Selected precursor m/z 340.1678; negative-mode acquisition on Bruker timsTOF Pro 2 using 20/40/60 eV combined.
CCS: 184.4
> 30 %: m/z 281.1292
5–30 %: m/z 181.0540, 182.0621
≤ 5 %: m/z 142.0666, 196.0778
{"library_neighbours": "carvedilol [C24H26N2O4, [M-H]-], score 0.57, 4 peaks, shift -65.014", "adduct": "[M-H]-", "neutral_mass": "341.1739", "formula": "C19H23N3O3", "precursor_ion": "C19H22N3O3-", "smiles": "NC(=O)CC1(O)CCCN(C(=O)CCc2ccc3ccccc3n2)C1", "name": "2-{3-hydroxy-1-[3-(quinolin-2-yl)propanoyl]piperidin-3-yl}acetamide"}
